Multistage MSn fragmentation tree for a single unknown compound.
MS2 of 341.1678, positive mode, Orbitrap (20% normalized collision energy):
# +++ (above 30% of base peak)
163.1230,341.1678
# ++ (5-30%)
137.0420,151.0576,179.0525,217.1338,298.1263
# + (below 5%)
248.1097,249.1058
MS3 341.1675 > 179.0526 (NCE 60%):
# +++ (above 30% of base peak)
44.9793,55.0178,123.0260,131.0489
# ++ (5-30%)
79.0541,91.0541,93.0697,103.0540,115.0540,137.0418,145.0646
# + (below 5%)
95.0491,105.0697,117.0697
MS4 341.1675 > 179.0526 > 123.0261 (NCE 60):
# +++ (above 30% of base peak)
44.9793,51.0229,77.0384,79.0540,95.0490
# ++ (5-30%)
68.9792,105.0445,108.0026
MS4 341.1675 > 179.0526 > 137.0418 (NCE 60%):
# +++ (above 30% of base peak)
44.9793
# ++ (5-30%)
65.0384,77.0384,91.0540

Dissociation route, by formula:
C20H25N2OS+ -(C10H14N2)-> C10H11OS+ -(C3H4O)-> C7H7S+
C20H25N2OS+ -(C10H14N2)-> C10H11OS+ -(C2H2O)-> C8H9S+
ADDUCT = [M+H]+
FORMULA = C20H24N2OS
SMILES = Cc1ccc(SCCC(=O)N2CCN(c3ccccc3)CC2)cc1
